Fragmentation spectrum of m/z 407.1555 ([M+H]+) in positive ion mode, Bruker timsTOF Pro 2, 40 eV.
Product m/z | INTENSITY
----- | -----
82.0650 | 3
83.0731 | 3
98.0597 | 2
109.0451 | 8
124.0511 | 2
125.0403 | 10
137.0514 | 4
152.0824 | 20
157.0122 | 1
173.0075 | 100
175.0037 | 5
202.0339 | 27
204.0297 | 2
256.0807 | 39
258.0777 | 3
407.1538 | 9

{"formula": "C19H23FN4O3S", "smiles": "Cc1ccc(S(=O)(=O)N2CCCC(n3ncc(N4CCC4)cc3=O)C2)c(F)c1"}
